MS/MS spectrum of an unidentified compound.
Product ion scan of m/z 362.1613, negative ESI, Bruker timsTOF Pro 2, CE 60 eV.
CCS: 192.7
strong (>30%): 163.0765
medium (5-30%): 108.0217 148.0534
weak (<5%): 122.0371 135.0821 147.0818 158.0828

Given [M-H]-, one obtains M = 362.1613 + 1.0073 = 363.1686 Da.
Within 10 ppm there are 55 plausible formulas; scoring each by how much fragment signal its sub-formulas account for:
C12H25N7O4S -0.8 ppm, 100%
C19H25NO6 +1.1 ppm, 100%
C16H26FNO7 -2.1 ppm, 100%
Equal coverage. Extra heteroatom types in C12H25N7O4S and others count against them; C19H25NO6 stands (+1.1 ppm, RDBE 8).
Proposed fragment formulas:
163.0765 C10H11O2-, loss of C9H13NO4
158.0828 C7H12NO3-, loss of C12H12O3
148.0534 C9H8O2-, loss of C10H16NO4
147.0818 C10H11O-, loss of C9H13NO5
122.0371 C7H6O2-, loss of C12H18NO4
108.0217 C6H4O2-, loss of C13H20NO4
Identification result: 2-{2-[(2,2-dimethyl-2,3-dihydro-1-benzofuran-7-yl)oxy]-N-(oxan-4-yl)acetamido}acetic acid (C19H25NO6) with SMILES CC1(C)Cc2cccc(OCC(=O)N(CC(=O)O)C3CCOCC3)c2O1.
